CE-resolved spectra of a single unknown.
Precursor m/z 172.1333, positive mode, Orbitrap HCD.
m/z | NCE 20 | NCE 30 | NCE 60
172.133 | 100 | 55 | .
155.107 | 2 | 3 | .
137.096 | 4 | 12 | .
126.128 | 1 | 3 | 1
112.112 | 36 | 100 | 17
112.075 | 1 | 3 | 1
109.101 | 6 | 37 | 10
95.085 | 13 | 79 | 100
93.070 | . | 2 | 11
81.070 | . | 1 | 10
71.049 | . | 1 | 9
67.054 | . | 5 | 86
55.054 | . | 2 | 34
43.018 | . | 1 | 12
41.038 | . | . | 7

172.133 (C9H18NO2+) is most intense at low collision energy but is overtaken by 95.085 (C7H11+) at high collision energy.
Question: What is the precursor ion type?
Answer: [M+H]+
Question: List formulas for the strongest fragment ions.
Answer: 137.096 C9H13O+; 112.112 C7H14N+; 109.101 C8H13+; 95.085 C7H11+; 93.070 C7H9+; 81.070 C6H9+; 67.054 C5H7+; 55.054 C4H7+
Question: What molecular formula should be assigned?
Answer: C9H17NO2
Question: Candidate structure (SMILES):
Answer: CC1(C)CCC(C)(CC(=O)O)N1
Question: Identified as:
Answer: 2-(2,5,5-trimethylpyrrolidin-2-yl)acetic acid
